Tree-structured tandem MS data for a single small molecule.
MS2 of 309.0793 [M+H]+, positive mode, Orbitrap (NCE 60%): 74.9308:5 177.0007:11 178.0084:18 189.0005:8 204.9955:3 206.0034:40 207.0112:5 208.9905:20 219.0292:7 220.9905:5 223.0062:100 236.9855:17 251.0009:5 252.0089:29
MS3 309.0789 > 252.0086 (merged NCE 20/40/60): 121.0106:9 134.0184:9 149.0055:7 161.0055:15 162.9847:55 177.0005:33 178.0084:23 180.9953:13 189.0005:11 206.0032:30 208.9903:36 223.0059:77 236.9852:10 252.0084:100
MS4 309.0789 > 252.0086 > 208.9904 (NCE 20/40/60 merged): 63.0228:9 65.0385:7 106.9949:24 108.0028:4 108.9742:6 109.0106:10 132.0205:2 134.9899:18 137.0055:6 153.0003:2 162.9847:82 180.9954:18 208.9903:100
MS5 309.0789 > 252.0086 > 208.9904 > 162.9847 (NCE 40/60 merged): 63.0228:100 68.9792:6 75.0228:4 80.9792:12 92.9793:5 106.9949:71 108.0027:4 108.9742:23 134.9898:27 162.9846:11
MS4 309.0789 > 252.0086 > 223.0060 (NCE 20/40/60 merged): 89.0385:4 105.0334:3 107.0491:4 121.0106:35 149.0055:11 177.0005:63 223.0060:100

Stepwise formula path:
C15H17O5S+ -(C4H9)-> C11H8O5S+ -(C2H3O)-> C9H5O4S+ -(CH2O2)-> C8H3O2S+
C15H17O5S+ -(C4H9)-> C11H8O5S+ -(CHO)-> C10H7O4S+
- Chemical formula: C15H16O5S
- Annotated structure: COc1ccc2cc(C(=O)OC(C)C)sc(=O)c2c1OC
